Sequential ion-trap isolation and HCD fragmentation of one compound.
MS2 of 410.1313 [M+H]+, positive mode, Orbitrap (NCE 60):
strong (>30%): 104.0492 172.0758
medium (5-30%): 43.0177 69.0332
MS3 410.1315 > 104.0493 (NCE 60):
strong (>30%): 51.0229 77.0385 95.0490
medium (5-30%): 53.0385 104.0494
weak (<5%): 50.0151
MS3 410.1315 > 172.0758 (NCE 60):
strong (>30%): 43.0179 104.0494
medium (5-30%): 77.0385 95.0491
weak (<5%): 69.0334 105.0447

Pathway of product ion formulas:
C22H18F2N3O3+ -(C11H8F2N2O2)-> C11H10NO+
Q: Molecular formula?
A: C22H17F2N3O3
Q: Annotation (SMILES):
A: Cc1oc(-c2ccccc2)nc1Cn1c(=O)n(C2CC2)c(=O)c2cc(F)c(F)cc21
